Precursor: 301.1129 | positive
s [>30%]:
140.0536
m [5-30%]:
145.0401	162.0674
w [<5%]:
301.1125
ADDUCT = [M+H]+
NEUTRAL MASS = 300.1045
CANDIDATE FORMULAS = C15H16N4OS (+3.8 ppm), C9H19Cl2FN6 (+8.0 ppm), C12H22F2O2S2 (+9.0 ppm); 42 CHNOPSFCl formulas within 10 ppm
FORMULA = C15H16N4OS
FRAGMENTS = 162.0674 C8H8N3O+, 145.0401 C8H5N2O+, 140.0536 C7H10NS+
RDBE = 10
GROUPS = amide, benzene ring, pyrazole, thiazole
SMILES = Cc1cnc(C(C)(C)NC(=O)c2cccc3cn[nH]c23)s1
INSTRUMENT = Bruker timsTOF Pro 2
COLLISION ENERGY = 20 eV
CCS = 168.5
